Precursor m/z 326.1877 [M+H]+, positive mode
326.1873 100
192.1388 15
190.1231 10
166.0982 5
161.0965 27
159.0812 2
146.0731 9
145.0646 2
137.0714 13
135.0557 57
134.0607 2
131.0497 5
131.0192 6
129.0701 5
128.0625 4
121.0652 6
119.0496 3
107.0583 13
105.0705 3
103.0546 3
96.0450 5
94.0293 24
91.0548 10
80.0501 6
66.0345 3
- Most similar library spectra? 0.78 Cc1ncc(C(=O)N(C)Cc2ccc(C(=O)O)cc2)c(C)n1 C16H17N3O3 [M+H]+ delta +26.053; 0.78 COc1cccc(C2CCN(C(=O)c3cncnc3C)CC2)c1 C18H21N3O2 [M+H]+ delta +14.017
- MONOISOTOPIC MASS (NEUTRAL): 325.1790
- Suggest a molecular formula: C19H23N3O2
- Any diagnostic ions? 91.0548 = benzyl/tropylium
- Can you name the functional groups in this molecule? amide, methoxy, benzene ring, pyrimidine
- Give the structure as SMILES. COc1cccc(C2CC(N(C)C(=O)c3cnc(C)nc3C)C2)c1
- MS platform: Bruker timsTOF Pro 2
- Energy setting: stepped 20/40/60 eV
- CCS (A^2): 177.2
